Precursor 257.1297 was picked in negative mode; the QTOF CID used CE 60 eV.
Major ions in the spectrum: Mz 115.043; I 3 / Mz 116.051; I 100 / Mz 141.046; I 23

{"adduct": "[M-H]-", "candidate_formulas": "C15H18N2O2 (+0.6 ppm), C10H19ClN6 (+3.9 ppm), C14H23ClO2 (-6.5 ppm); 13 CHNOPSFCl formulas within 10 ppm", "formula": "C15H18N2O2", "precursor_ion": "C15H17N2O2-", "smiles": "COCC(NC(=O)c1c[nH]c2ccccc12)C1CC1", "name": "N-(1-cyclopropyl-2-methoxyethyl)-1H-indole-3-carboxamide"}
